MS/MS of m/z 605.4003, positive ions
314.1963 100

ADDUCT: [2M+Na]+
FORMULA: C15H25N5O
PRECURSOR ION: C30H50N10NaO2+
INSTRUMENT: Bruker timsTOF Pro 2
COLLISION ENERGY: stepped 20/40/60 eV
CCS: 251.8
